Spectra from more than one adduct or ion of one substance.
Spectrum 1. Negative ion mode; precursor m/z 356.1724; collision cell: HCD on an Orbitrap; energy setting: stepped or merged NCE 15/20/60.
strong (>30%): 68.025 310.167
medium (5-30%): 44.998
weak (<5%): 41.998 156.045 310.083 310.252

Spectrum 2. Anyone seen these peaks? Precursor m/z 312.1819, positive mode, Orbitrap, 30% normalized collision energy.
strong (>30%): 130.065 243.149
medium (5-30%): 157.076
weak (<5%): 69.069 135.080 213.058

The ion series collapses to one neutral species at 311.1742 from 356.1724 as [M+HCOO]-, 311.1746 from 312.1819 as [M+H]+.
1. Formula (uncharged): C17H21N5O
2. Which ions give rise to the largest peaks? from the [M+H]+ precursor, 243.149 C15H19N2O+, 157.076 C10H9N2+, 130.065 C9H8N+
3. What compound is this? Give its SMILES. CC(C)C(Cn1ccnn1)NC(=O)Cn1ccc2ccccc21
